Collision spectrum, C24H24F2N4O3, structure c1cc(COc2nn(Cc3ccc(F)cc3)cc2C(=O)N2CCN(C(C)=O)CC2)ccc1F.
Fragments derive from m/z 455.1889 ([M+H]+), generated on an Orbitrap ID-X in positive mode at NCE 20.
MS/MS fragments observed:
[
#1 (109.0440, 999) <C7H6F+>
#2 (113.0702, 60) <C5H9N2O+>
#3 (129.1015, 27) <C6H13N2O+>
#4 (173.0912, 20)
#5 (219.0559, 45) <C11H8FN2O2+>
#6 (237.1393, 46)
#7 (327.0938, 36) <C18H13F2N2O2+>
#8 (345.1041, 137)
#9 (455.1892, 119)
]
